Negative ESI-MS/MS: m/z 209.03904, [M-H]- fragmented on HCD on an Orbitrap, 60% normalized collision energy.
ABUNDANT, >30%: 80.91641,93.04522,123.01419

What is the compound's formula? C9H10N2O2S. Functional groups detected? carboxylic acid, imidazole, thiazole. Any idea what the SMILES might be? n12cc(C)sc1nc(CC)c2C(=O)O.
